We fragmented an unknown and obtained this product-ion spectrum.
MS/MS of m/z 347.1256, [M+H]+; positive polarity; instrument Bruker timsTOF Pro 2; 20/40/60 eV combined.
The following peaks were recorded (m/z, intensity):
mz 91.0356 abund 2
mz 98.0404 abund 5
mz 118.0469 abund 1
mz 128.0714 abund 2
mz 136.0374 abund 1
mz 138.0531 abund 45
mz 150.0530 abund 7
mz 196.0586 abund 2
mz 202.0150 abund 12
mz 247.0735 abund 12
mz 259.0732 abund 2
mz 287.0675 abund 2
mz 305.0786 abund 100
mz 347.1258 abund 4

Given [M+H]+, one obtains M = 347.1256 - 1.0073 = 346.1183 Da.
89 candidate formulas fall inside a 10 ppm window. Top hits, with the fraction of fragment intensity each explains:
C11H19F4N4O2P +0.4 ppm, 100%
C14H19FN2O7 +2.0 ppm, 98%
C12H21F3N2O4S +2.6 ppm, 99%
C10H18N8O4S +3.3 ppm, 97%
C16H19N4O3P -3.3 ppm, 97%
C11H19F4N4O2P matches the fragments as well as C12H21F3N2O4S; still, the formula is C12H21F3N2O4S (+2.6 ppm, RDBE 2).
Fragment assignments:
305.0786 C9H16F3N2O4S+, loss of propene (C3H6)
247.0735 C7H14F3N2O2S+, loss of C5H8O2
202.0150 C5H7F3NO2S+, loss of C7H15NO2
150.0530 C6H7F3N+, loss of C6H15NO4S
138.0531 C5H7F3N+, loss of C7H15NO4S
For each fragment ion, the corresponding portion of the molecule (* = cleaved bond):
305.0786 *OCC(=O)N1CC(C(F)(F)F)C(S(=O)(=O)N(C)C)C1
247.0735 *N1CC(C(F)(F)F)C(S(=O)(=O)N(C)C)C1
138.0531 *C1CN(*)CC1C(F)(F)F
Assigned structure CC(C)OCC(=O)N1CC(C(F)(F)F)C(S(=O)(=O)N(C)C)C1; molecular formula C12H21F3N2O4S.
Without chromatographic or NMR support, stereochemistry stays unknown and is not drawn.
